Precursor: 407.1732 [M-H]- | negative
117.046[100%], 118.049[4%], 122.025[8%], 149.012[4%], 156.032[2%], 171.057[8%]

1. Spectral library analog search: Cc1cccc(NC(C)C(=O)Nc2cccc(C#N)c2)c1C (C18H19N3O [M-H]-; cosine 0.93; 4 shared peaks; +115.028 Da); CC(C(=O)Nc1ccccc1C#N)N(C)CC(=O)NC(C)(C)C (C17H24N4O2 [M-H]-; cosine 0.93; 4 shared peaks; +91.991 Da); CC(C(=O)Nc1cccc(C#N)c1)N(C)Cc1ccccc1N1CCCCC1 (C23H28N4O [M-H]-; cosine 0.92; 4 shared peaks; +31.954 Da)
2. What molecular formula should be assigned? C22H24N4O4
3. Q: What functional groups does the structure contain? amide; tertiary amine; nitrile; benzene ring
4. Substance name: N-(4-cyanophenyl)-2-({[(2,3-dihydro-1,4-benzodioxin-6-yl)carbamoyl]methyl}(ethyl)amino)propanamide
5. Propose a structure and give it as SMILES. CCN(CC(=O)Nc1ccc2c(c1)OCCO2)C(C)C(=O)Nc1ccc(C#N)cc1
6. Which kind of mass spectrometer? Bruker timsTOF Pro 2
7. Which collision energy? 60 eV
8. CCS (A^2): 204.8
